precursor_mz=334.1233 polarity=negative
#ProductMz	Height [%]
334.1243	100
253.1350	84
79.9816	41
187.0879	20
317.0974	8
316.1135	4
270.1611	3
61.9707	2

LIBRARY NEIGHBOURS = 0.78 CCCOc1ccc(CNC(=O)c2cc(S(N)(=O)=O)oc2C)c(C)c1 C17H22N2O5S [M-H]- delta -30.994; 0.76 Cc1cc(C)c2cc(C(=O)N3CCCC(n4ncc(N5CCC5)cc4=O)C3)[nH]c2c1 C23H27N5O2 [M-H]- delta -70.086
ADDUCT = [M-H]-
CANDIDATE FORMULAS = C16H21N3O3S (+0.6 ppm), C16H18F5NO (-0.8 ppm), C10H23F2N3O5S (-6.2 ppm), C14H18FN7S (-6.8 ppm), C8H17F4N7O3 (-6.9 ppm); 56 CHNOPSFCl formulas within 10 ppm
FORMULA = C16H21N3O3S
SMILES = Cc1ccc2[nH]c(C(=O)N3CCCC3CS(N)(=O)=O)cc2c1C
INSTRUMENT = Bruker timsTOF Pro 2
COLLISION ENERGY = 20 eV
CCS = 179.8
